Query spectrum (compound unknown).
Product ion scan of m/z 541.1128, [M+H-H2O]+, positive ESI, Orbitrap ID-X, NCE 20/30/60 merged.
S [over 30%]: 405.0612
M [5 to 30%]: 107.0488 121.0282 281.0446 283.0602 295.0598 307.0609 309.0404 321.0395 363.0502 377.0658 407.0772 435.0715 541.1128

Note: [M+H-H2O]+ assumed; M = 541.1128 + 17.0033 = 558.1161 Da.
How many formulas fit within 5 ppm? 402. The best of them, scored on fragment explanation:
C24H15FN10O6 +0.1 ppm, 100%
C28H24F2O8S +0.2 ppm, 100%
C32H19FN4O3S -0.2 ppm, 100%
C30H22O11 -0.2 ppm, 100%
Parsimony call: C30H22O11 (-0.2 ppm, RDBE 20) beats C24H15FN10O6, which covers the fragments equally but needs more heteroatom kinds.
How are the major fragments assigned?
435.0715 C23H15O9+, loss of C7H6O
405.0612 C22H13O8+, loss of C8H8O2
363.0502 C20H11O7+, loss of C10H10O3
283.0602 C16H11O5+, loss of C14H10O5
281.0446 C16H9O5+, loss of C14H12O5
121.0282 C7H5O2+, loss of C23H16O8
107.0488 C7H7O+, loss of C23H14O9; hydroxybenzyl
Possible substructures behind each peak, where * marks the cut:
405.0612 *Cc1c(O)cc2c(c1*)C1(Oc3cc(O)cc(O)c3C1=O)C(O)(c1ccc(O)cc1)O2
107.0488 *C(*)c1ccc(O)cc1
Compound: O=C1c2c(O)cc(O)cc2OC12c1c(cc(O)c3c1OC(c1ccc(O)cc1)C(O)C3)OC2(O)c1ccc(O)cc1; Formula: C30H22O11
